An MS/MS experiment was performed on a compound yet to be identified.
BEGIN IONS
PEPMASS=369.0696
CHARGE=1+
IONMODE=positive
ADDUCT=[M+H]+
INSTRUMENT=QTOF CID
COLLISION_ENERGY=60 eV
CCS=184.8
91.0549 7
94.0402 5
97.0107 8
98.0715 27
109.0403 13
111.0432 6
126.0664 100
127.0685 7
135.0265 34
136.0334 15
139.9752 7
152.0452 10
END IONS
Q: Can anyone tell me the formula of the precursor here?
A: C14H17N4O4S2+
Q: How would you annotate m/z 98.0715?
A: C4H8N3+
Q: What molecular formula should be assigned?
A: C14H16N4O4S2
Q: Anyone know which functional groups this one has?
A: sulfone, urea, thiophene
Q: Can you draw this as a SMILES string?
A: CC1CC(NC(=O)Nc2nccn(C)c2=O)c2ccsc2S1(=O)=O
